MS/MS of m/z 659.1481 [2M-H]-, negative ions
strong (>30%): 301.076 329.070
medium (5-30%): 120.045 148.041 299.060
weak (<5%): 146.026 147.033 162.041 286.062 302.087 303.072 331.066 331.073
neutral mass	330.0771
formula	C17H15ClN2O3
fragments	329.070 C17H14ClN2O3-; 299.060 C16H12ClN2O2-; 148.041 C8H6NO2-; 120.045 C7H6NO-
name	N-[1-(3-chlorophenyl)ethyl]-3-oxo-3,4-dihydro-2H-1,4-benzoxazine-6-carboxamide
smiles	CC(NC(=O)c1ccc2c(c1)NC(=O)CO2)c1cccc(Cl)c1
instrument	Bruker timsTOF Pro 2
collision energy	60 eV
ccs	262.5
